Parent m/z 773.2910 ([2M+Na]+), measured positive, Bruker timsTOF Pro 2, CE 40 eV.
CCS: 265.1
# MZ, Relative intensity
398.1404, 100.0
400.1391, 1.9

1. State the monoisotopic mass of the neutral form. 375.1504
2. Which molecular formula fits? C20H25NO4S
3. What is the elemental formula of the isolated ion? C40H50N2NaO8S2+
4. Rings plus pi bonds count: 9
